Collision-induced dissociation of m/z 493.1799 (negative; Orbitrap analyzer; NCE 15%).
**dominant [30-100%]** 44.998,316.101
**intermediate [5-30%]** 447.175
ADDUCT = [M+HCOO]-
FORMULA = C26H28N2O3S
PRECURSOR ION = C27H29N2O5S-
NEUTRAL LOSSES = CH2O2 (formic acid from the adduct) to 447.175
SMILES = O=C(CC(c1ccccc1)c1ccccc1)NCCS(=O)(=O)N1CCc2ccccc2C1
